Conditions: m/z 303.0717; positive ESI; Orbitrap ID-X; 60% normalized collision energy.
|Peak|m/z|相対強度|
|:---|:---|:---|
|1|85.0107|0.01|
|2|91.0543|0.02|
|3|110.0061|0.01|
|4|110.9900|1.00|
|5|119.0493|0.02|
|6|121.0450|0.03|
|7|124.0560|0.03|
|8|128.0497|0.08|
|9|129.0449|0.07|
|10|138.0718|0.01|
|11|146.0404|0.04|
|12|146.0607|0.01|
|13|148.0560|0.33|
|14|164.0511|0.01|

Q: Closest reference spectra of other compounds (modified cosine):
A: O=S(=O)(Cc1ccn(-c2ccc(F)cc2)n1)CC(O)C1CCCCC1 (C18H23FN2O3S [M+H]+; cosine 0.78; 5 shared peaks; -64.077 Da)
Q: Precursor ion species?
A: [M+H]+
Q: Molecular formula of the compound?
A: C14H11FN4OS
Q: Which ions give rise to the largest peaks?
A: 129.0449 C8H5N2+, 110.9900 C5H3OS+
Q: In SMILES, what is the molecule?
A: O=C(NCc1cn(-c2ccc(F)cc2)nn1)c1cccs1
